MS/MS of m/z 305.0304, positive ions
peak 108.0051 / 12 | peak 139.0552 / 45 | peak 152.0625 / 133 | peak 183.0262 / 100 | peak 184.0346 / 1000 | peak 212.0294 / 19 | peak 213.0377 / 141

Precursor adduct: [M+H-H2O]+. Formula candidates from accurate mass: C15H14O4S2 (+1.0 ppm), C18H11ClN2S (+1.7 ppm), C10H21Cl2O3PS (+3.4 ppm), C8H3F5N8O (-4.1 ppm), C10H10Cl2F2N6 (+7.7 ppm); 98 CHNOPSFCl formulas within 10 ppm. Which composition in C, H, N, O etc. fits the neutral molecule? C15H14O4S2. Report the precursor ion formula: C15H13O3S2+. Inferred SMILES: c1cc(S(=O)(=O)CC)ccc1Sc1ccccc1C(=O)O. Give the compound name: 2-{[4-(ethanesulfonyl)phenyl]sulfanyl}benzoic acid. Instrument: Bruker timsTOF Pro 2. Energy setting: 60 eV. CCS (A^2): 158.7.
